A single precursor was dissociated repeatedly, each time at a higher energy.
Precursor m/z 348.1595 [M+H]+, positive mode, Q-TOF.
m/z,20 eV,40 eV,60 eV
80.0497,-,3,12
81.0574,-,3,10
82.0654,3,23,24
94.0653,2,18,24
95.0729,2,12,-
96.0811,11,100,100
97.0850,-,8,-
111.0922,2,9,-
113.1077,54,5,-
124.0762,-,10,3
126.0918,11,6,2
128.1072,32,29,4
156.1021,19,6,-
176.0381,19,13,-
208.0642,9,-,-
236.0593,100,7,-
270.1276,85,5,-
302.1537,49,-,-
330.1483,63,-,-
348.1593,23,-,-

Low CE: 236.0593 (C8H14NO5S+) most intense. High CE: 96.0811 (C6H10N+) most intense.
{"formula": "C14H25N3O5S", "smiles": "C1CN(S(=O)(=O)N(CC)CC(C)C#N)CCC1(COC)C(=O)O", "name": "1-[(2-cyano-2-methylethyl)(ethyl)sulfamoyl]-4-(methoxymethyl)piperidine-4-carboxylic acid"}
